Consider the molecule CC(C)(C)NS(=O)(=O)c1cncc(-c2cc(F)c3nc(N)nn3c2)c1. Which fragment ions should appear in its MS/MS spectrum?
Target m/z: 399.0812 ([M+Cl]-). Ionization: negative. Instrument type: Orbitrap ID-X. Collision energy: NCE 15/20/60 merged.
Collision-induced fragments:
#1 63.9621 ... 6 <O2S->
#2 136.0434 ... 3 <C4H10NO2S->
#3 228.0682 ... 8 <C11H7FN5->
#4 242.0837 ... 3
#5 243.0788 ... 13
#6 244.0628 ... 4
#7 263.1036 ... 3
#8 281.0941 ... 4
#9 283.1100 ... 12
#10 307.0402 ... 3
#11 363.1026 ... 100
#12 399.0793 ... 2
